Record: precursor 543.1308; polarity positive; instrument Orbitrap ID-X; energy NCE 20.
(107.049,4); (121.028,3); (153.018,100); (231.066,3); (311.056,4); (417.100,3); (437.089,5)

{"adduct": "[M+H]+", "neutral_mass": "542.1213", "candidate_formulas": "C30H22O10 (+4.1 ppm), C13H25F6N4O10P (+4.2 ppm), C20H23F5N4O6S (-4.3 ppm); 349 CHNOPSFCl formulas within 5 ppm", "formula": "C30H22O10", "class": "Flavonoids / Biflavonoids and polyflavonoids", "np_class": "Shikimates and Phenylpropanoids / Flavonoids / Flavanones", "smiles": "O=C1c2c(O)cc(O)cc2OC(c2ccc(O)cc2)C1C1C(=O)c2c(O)cc(O)cc2OC1c1ccc(O)cc1"}
